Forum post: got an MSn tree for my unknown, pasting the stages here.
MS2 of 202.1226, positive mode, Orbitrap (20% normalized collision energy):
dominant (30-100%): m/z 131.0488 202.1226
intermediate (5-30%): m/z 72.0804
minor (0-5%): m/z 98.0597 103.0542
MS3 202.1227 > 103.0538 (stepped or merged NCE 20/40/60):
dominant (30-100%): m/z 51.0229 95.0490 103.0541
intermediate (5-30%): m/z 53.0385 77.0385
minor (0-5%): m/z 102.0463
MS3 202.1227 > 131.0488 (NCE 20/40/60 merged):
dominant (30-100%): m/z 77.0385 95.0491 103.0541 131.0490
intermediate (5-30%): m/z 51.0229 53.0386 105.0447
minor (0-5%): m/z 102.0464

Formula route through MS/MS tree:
C13H16NO+ -(C5H9NO)-> C8H7+
C13H16NO+ -(C4H9N)-> C9H7O+
adduct: [M+H]+
formula: C13H15NO
class: Phenylpropanoids and polyketides > Cinnamic acids and derivatives
smiles: O=C(C=Cc1ccccc1)N1CCCC1
name: 1-Cinnamoylpyrrolidine
main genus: Piper
